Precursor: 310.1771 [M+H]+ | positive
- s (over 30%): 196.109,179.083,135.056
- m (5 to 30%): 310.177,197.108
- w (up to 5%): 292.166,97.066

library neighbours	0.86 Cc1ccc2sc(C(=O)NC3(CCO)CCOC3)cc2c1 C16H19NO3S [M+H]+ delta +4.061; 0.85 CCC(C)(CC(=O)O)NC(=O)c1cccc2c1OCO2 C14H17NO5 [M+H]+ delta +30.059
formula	C15H23N3O4
smiles	CC1Cc2c(C(=O)NC3(CO)CCOCC3)n[nH]c2C(C)O1
instrument	Bruker timsTOF Pro 2
collision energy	20/40/60 eV combined
ccs	176.7
